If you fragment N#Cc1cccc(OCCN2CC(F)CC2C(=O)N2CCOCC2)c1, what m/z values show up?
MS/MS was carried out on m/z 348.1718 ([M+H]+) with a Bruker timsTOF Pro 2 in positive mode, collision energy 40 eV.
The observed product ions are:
233.1091 100 C13H14FN2O+
213.1028 11 C13H13N2O+
146.0606 11 C9H8NO+
118.0653 5 C8H8N+
115.0795 13 C6H10FN+
114.0720 2 C6H9FN+
100.0559 9 C5H7FN+
94.0654 6 C6H8N+
88.0560 3 C4H7FN+
